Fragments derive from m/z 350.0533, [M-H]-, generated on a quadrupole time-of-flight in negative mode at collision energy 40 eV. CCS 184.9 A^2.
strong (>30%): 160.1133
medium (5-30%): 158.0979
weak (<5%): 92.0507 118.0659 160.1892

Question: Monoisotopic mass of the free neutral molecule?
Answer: 351.0599
Question: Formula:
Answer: C16H17NO4S2
Question: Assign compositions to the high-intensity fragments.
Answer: 160.1133 C11H14N-; 158.0979 C11H12N-
Question: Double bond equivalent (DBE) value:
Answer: 9
Question: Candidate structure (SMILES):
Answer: O=C(O)c1csc(S(=O)(=O)N(CC2CCC2)c2ccccc2)c1
